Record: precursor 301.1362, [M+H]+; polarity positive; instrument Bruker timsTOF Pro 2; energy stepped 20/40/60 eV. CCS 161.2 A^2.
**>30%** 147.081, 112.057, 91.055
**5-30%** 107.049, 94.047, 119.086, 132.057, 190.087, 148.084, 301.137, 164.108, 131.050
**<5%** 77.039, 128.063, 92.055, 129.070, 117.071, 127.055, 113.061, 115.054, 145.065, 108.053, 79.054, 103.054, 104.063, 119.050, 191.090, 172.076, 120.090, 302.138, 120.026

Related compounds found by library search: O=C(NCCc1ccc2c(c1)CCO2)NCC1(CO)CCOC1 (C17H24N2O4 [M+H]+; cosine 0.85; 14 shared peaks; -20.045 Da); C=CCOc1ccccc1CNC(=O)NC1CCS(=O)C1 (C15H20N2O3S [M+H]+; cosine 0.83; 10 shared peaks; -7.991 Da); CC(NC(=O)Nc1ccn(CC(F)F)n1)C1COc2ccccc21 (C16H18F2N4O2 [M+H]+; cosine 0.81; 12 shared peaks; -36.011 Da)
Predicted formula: C14H18F2N2O3
Annotate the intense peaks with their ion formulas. 147.081 C10H11O+; 112.057 C3H8F2NO+; 107.049 C7H7O+; 94.047 C3H6F2N+; 91.055 C7H7+
Resolved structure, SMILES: O=C(NCC1CCOc2ccccc21)NCC(F)(F)CO
